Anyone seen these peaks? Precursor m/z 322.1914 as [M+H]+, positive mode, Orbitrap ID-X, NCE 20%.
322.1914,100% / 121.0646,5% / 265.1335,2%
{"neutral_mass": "321.1841", "formula": "C20H23N3O", "smiles": "COc1ccc(CN2CCCC(c3nc4ccccc4[nH]3)C2)cc1"}
